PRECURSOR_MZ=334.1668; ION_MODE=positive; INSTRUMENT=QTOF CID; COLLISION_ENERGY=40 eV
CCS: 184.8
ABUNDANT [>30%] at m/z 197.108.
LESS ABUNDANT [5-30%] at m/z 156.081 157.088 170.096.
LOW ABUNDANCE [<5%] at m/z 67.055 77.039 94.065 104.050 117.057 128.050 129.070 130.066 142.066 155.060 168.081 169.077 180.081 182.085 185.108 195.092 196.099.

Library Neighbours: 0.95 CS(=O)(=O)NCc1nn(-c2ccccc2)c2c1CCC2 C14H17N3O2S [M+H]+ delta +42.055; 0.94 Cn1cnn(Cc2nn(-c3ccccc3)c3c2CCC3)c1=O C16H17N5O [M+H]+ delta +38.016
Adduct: [M+H]+
Formula: C19H19N5O
Diagnostic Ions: 77.039 = phenyl
Rdbe: 13
Groups: amide, benzene ring, pyrazole, pyrimidine
Smiles: c12c(c(CNC(=O)c3cc(C)ncn3)nn1-c1ccccc1)CCC2
